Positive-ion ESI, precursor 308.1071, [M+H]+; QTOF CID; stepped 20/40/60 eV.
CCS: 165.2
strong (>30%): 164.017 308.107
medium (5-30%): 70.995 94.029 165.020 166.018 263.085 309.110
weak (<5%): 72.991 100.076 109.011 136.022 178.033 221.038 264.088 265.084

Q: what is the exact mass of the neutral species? 307.0991. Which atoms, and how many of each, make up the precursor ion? C14H18N3O3S+. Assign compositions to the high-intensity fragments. 263.085 C13H15N2O2S+; 164.017 C8H6NOS+; 94.029 C5H4NO+. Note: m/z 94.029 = C5H4NO+. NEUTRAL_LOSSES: CH3NO (formamide (or NH3 + CO)) to 263.085. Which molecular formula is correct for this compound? C14H17N3O3S. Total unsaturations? 8. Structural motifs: amide, tertiary amine, morpholine, furan, thiazole. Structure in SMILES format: c1(-c2nc(CN3CC(C)OC(C(N)=O)C3)cs2)ccoc1.
